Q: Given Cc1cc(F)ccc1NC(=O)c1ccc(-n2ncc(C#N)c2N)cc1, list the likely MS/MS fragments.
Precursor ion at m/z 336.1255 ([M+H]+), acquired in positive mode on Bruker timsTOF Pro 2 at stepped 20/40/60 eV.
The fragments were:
336.127,"100" (C18H15FN5O+); 211.063,"27" (C11H7N4O+); 185.082,"5" (C10H9N4+); 184.061,"18"; 183.067,"9"
168.057,"4"; 158.072,"5"; 156.057,"22"; 152.051,"2" (C8H7FNO+); 141.046,"3"
131.061,"5"; 129.046,"7"; 124.057,"17" (C7H7FN+); 118.053,"4"
Collision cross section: 191.8
